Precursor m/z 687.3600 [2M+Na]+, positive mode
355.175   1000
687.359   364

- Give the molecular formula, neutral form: C17H24N4O3
- Instrument: Bruker timsTOF Pro 2
- CE: 20 eV
- Collision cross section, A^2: 255.1
